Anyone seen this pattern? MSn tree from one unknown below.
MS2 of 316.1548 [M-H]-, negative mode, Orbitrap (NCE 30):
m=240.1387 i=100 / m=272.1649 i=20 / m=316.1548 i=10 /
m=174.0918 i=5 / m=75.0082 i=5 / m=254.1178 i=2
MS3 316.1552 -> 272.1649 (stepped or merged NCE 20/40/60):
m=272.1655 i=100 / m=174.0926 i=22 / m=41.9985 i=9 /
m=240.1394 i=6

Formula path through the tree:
C18H22NO4- -(CO2)-> C17H22NO2-
{"formula": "C18H23NO4", "smiles": "COCC1(C(=O)O)CCN(C(=O)c2ccc3c(c2)CCCC3)C1"}
